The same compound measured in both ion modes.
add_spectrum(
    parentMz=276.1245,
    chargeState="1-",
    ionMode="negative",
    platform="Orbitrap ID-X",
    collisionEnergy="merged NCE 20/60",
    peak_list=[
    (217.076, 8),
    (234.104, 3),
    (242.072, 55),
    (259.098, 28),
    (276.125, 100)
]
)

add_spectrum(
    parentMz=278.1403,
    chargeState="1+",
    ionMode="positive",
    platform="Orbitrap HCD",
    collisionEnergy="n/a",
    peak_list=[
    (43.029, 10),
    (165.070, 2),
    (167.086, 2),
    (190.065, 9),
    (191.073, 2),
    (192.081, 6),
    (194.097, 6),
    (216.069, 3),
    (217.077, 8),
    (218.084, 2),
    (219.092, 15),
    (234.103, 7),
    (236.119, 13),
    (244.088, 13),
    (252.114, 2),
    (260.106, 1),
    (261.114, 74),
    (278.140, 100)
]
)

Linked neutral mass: 277.1318 from 276.1245 as [M-H]-; 277.1330 from 278.1403 as [M+H]+
Proposed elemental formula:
C16H15N5
Propose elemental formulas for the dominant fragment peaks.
from the [M-H]- precursor, 259.098 C16H11N4-, 242.072 C16H8N3-, 217.076 C15H9N2-
Which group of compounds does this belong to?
Indoles and derivatives / Indoles
Assigned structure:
N=C(N)c1ccc(-c2cc3ccc(C(=N)N)cc3[nH]2)cc1
Best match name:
dapi
